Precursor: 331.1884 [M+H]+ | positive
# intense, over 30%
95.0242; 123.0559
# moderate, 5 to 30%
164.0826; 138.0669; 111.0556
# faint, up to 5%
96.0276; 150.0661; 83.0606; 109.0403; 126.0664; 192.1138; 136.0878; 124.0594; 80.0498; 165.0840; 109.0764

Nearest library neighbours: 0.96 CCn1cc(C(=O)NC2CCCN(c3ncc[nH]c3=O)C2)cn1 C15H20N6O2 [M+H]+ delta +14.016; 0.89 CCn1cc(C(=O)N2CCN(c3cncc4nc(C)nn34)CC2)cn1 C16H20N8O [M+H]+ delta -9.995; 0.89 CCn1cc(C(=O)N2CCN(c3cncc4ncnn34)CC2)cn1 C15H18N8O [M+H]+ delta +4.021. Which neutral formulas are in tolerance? C16H22N6O2 (+2.1 ppm), C16H30N2OS2 (+3.5 ppm), C15H26N2O6 (+6.2 ppm), C17H31O2PS (+8.7 ppm); 37 CHNOPSFCl formulas within 10 ppm. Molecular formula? C16H22N6O2. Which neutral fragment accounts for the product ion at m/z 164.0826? C8H13N3O. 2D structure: CCn1cc(C(=O)NC2CCCN(c3nccn(C)c3=O)C2)cn1. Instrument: Bruker timsTOF Pro 2. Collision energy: 60 eV. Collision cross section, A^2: 180.2.
